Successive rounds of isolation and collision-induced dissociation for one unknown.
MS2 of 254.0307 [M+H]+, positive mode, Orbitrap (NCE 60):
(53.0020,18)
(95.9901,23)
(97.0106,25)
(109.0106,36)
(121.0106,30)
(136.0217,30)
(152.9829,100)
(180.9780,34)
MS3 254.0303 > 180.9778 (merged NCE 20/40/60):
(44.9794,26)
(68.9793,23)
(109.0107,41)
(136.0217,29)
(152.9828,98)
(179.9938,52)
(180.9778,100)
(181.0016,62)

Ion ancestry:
C11H12NO2S2+ -(C3H7NO)-> C8H5OS2+
What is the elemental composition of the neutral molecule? C11H11NO2S2. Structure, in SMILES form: CCOC(=O)c1c(-c2cccs2)csc1N.
